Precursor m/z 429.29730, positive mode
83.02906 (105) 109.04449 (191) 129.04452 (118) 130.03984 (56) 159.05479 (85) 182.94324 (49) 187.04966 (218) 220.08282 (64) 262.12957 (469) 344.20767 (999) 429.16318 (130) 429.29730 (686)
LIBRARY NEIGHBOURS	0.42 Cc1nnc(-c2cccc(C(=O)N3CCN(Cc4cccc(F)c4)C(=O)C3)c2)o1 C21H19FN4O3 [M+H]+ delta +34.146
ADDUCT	[M+H]+
CANDIDATE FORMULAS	C23H36N6O2 (+0.1 ppm), C15H38ClFN10O (-0.6 ppm), C20H42F2N2O3S (+3.7 ppm); 23 CHNOPSFCl formulas within 5 ppm
FORMULA	C23H36N6O2
SMILES	CC1CN(C2CCCCC2)c2nc3c(c(=O)n(CCN4CCCCC4)c(=O)n3C)n2C1
INSTRUMENT	Orbitrap ID-X, MSn scans merged into one pseudo-MS2
COLLISION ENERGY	stepped or merged NCE 20/40/45/60
